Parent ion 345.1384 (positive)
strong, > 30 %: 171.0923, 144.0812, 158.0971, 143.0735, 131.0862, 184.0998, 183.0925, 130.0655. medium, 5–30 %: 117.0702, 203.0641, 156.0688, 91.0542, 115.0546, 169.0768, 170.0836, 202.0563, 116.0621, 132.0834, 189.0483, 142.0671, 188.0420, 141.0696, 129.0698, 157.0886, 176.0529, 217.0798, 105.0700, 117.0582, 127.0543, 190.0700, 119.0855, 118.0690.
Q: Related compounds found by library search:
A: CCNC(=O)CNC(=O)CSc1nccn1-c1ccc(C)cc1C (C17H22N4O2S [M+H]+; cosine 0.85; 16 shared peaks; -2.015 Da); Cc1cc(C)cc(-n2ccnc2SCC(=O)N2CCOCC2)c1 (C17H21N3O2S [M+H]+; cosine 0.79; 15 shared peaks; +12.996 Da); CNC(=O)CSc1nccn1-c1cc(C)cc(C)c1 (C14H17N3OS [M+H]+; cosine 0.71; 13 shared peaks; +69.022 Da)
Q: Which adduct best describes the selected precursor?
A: [M+H]+
Q: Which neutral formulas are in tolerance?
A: C17H20N4O2S (+1.2 ppm), C10H20F3N6O2P (-7.6 ppm), C14H22Cl2N6 (+8.2 ppm); 72 CHNOPSFCl formulas within 10 ppm
Q: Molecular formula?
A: C17H20N4O2S
Q: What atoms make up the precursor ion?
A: C17H21N4O2S+
Q: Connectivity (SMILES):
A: Cc1ccc(-n2ccnc2SCC(=O)NC(=O)NC2CC2)c(C)c1
Q: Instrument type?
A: Bruker timsTOF Pro 2
Q: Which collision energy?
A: 60 eV
Q: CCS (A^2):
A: 184.5
